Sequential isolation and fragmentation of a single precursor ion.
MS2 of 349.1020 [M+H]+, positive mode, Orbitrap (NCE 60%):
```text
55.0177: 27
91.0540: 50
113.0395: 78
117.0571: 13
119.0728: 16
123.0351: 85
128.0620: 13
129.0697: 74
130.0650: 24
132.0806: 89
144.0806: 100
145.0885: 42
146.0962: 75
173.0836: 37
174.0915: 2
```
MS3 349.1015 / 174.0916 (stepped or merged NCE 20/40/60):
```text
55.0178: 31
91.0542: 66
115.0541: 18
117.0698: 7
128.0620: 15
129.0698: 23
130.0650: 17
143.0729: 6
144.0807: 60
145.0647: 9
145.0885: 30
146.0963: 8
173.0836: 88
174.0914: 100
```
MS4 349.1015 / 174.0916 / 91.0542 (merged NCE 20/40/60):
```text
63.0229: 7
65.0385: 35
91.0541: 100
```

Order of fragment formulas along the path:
C17H18FN2O3S+, minus C6H6FNO2S gives C11H12NO+, minus C4H5NO gives C7H7+
{"formula": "C17H17FN2O3S", "smiles": "O=C1CCC(NS(=O)(=O)c2ccc(F)cc2)C(c2ccccc2)N1"}
